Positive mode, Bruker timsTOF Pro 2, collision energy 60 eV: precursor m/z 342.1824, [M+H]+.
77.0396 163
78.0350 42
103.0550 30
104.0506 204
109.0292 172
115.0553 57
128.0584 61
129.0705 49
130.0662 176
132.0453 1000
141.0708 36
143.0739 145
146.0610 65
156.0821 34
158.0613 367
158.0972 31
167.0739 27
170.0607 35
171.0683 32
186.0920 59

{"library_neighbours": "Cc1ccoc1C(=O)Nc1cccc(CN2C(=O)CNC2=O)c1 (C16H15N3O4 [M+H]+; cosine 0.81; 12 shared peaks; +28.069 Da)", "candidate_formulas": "C16H30ClF2NS (-1.3 ppm), C19H23N3O3 (+3.5 ppm), C11H28ClN7OS (-3.9 ppm), C11H27N5O5S (+5.4 ppm), C9H27N9OS2 (-8.4 ppm); 41 CHNOPSFCl formulas within 10 ppm", "formula": "C19H23N3O3", "fragments": "158.0613 C10H8NO+, 146.0610 C9H8NO+, 143.0739 C10H9N+, 132.0453 C8H6NO+, 130.0662 C9H8N+, 109.0292 C6H5O2+, 104.0506 C7H6N+, 77.0396 C6H5+", "smiles": "CC(=O)N1CCN(Cc2cccc(NC(=O)c3occc3C)c2)CC1"}
